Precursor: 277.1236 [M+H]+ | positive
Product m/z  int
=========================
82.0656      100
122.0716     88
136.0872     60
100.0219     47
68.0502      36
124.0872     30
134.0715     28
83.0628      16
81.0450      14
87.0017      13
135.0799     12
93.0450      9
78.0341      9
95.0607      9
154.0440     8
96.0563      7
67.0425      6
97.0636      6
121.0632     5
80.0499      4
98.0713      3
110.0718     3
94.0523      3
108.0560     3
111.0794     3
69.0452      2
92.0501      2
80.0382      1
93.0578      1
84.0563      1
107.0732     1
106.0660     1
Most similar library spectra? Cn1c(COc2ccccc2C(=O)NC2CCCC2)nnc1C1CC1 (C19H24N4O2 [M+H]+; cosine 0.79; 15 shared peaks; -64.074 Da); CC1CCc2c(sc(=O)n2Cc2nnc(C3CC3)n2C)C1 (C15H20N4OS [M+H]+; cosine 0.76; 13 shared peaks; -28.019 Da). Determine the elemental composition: C12H16N6S. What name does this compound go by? 3-cyclopropyl-N-[(5-cyclopropyl-4-methyl-4H-1,2,4-triazol-3-yl)methyl]-1,2,4-thiadiazol-5-amine. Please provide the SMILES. Cn1c(CNc2nc(C3CC3)ns2)nnc1C1CC1. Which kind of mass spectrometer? Bruker timsTOF Pro 2. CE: 60 eV. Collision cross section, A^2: 167.4.
